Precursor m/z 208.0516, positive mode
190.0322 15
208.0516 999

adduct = [M+H]+
formula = C9H6FN3O2
rdbe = 8
instrument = Orbitrap ID-X
collision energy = NCE 20
